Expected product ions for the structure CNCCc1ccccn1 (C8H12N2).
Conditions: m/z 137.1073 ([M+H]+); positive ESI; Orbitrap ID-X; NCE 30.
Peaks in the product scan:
mass=94.0647, height=100 C6H8N+
mass=44.0493, height=47 C2H6N+
mass=106.0647, height=12 C7H8N+
mass=137.1069, height=2 C8H13N2+
